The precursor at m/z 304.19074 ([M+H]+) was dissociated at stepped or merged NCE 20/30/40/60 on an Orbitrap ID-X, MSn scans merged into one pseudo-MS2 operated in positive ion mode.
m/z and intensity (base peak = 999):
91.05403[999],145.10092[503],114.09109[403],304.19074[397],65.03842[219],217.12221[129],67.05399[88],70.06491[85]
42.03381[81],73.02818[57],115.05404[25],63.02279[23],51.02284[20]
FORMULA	C18H25NO3
SMILES	O=C(OCCN1CCOCC1)C1(c2ccccc2)CCCC1
